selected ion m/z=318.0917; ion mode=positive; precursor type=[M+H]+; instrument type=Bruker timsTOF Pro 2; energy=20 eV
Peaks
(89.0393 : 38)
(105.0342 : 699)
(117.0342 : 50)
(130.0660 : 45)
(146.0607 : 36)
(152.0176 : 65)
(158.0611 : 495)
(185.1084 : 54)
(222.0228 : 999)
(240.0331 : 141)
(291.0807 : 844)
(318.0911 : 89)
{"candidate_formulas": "C15H15N3O3S (+3.2 ppm), C7H11F4N7O3 (-4.8 ppm), C13H17FNO5P (+5.0 ppm), C14H18Cl2FN3 (-5.5 ppm), C8H18ClFN5O3P (+7.7 ppm); 60 CHNOPSFCl formulas within 10 ppm", "formula": "C15H15N3O3S", "precursor_ion": "C15H16N3O3S+", "fragments": "291.0807 C14H15N2O3S+; 222.0228 C10H8NO3S+; 158.0611 C10H8NO+; 146.0607 C9H8NO+; 130.0660 C9H8N+", "neutral_losses": "CHN (hydrogen cyanide) to 291.0807", "smiles": "Cc1nc(S(=O)(=O)N(CC#N)C2CC2)c(-c2ccccc2)o1", "name": "N-(cyanomethyl)-N-cyclopropyl-2-methyl-5-phenyl-1,3-oxazole-4-sulfonamide"}
